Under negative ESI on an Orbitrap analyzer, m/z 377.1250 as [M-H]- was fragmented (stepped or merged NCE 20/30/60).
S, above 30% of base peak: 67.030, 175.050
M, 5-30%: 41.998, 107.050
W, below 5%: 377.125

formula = C20H18N4O4
fragments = 107.050 C7H7O-, 67.030 C3H3N2-, 41.998 CNO-
diagnostic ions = 41.998 = cyanate
smiles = O=C(N=C(NC(=O)OCc1ccccc1)n1cccn1)OCc1ccccc1
